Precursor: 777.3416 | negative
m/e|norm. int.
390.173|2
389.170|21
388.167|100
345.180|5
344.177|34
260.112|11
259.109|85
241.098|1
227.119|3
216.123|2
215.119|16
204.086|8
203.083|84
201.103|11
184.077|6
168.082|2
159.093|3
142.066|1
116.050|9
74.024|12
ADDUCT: [2M-H]-
FORMULA: C23H23N3O3
FRAGMENTS: 388.167 C23H22N3O3-, 259.109 C14H15N2O3-, 203.083 C11H11N2O2-
DIAGNOSTIC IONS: 74.024 = glycinate
NAME: 3-(1H-indol-3-yl)-2-[4-(1H-indol-3-yl)butanamido]propanoic acid
SMILES: N(C(=O)CCCc1c[nH]c2ccccc12)C(Cc1c[nH]c2ccccc12)C(=O)O
INSTRUMENT: Bruker timsTOF Pro 2
COLLISION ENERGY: 60 eV
CCS: 265.3
